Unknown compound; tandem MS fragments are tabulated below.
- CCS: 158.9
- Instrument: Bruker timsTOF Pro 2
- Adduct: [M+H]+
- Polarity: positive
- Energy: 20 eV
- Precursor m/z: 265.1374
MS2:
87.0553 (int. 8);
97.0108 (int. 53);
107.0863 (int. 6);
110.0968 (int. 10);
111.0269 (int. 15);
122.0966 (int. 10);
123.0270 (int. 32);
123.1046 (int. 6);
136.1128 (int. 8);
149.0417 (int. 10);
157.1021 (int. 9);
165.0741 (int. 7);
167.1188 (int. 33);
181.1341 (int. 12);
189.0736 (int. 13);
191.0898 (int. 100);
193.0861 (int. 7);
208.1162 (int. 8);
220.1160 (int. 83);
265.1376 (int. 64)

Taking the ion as [M+H]+, the neutral mass is 265.1374 - 1.0073 = 264.1301 Da.
A 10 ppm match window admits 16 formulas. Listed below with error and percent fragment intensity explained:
C14H20N2OS +1.9 ppm, 98%
C11H21FN2O2S -2.5 ppm, 65%
C11H18F2N2O3 +6.0 ppm, 50%
C7H17FN8S +7.7 ppm, 67%
m/z 220.1160 fits C13H18NS+ from C14H20N2OS but has no sub-formula in C7H17FN8S.
Formula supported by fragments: C14H20N2OS, +1.9 ppm, RDBE 6.
The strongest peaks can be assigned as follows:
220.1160 C13H18NS+, loss of formamide (or NH3 + CO) (CH3NO)
191.0898 C12H15S+, loss of C2H6N2O
167.1188 C9H15N2O+, loss of C5H6S
123.0270 C7H7S+, loss of C7H14N2O
111.0269 C6H7S+, loss of C8H14N2O
Annotated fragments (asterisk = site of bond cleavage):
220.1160 *CN1CCCCCC1C=Cc1cccs1
191.0898 *CCCCCC(*)C=Cc1cccs1
123.0270 *C(*)C=Cc1cccs1
111.0269 *C=Cc1cccs1
What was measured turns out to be C1CCCCN(CC(N)=O)C1C=Cc1cccs1, i.e. C14H20N2OS.
